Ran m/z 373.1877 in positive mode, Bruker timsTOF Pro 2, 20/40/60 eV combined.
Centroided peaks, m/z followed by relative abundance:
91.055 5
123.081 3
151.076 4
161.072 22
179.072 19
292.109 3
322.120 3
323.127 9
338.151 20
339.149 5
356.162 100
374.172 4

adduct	[M+H]+
formula	C19H24N4O4
smiles	COc1cc(C(=O)NCC2CCn3ncc(C(N)=O)c3C2)cc(OC)c1C
